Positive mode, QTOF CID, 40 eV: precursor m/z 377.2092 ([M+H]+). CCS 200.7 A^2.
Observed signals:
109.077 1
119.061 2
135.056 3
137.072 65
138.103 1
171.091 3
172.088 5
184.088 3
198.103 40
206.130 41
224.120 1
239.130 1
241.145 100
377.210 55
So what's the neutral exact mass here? 376.2012
Main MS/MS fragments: 241.145 C14H17N4+, 206.130 C11H16N3O+, 198.103 C12H12N3+, 172.088 C10H10N3+, 137.072 C7H9N2O+
Deduce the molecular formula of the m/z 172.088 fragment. C10H10N3+
From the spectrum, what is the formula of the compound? C21H24N6O
Which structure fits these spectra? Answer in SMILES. CC(C)c1[nH]ncc1C(=O)N1CCN(c2ccnc(-c3ccccc3)n2)CC1
